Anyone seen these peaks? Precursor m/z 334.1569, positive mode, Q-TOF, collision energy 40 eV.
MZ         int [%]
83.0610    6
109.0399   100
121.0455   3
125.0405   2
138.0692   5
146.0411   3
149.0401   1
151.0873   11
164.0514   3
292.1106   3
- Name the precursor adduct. [M+H]+
- Best-fit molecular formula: C17H20FN3O3
- Which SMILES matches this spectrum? Cc1nn(C(C)C)cc1C(=O)NCC(C(=O)O)c1ccc(F)cc1
- State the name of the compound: 2-(4-fluorophenyl)-3-{[3-methyl-1-(propan-2-yl)-1H-pyrazol-4-yl]formamido}propanoic acid
